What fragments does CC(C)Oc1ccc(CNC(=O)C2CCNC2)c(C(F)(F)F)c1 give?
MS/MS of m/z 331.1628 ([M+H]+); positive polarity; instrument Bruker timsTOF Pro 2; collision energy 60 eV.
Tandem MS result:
strong (>30%): 175.037 [C8H6F3O+]
medium (5-30%): 125.040 127.036
Ion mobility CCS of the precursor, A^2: 184.4
